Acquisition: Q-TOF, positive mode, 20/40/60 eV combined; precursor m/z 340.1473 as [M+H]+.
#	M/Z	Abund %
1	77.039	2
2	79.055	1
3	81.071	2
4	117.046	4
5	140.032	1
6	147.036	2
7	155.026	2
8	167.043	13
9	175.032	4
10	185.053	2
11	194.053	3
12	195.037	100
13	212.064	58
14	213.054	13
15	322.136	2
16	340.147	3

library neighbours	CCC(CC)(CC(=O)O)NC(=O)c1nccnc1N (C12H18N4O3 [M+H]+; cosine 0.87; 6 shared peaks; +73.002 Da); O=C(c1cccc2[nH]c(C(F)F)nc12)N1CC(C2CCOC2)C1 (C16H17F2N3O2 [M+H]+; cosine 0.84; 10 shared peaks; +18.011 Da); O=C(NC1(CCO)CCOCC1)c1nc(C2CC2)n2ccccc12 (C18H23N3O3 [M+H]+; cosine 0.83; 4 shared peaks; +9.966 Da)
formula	C16H19F2N3O3
fragments	212.064 C9H8F2N3O+, 195.037 C9H5F2N2O+, 167.043 C8H5F2N2+
smiles	O=C(NC1(CCO)CCOCC1)c1cccc2[nH]c(C(F)F)nc12
